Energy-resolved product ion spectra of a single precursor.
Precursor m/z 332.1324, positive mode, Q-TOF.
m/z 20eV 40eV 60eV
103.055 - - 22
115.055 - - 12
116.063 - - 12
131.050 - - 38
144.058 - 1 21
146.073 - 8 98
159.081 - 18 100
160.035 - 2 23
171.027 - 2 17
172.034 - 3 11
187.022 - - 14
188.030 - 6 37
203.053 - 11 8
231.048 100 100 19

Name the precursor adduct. [M+H]+
Assigned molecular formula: C18H21NO3S
Propose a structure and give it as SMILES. c1cc(-c2cc(C(=O)NC3CCOCC3)sc2C)ccc1OC
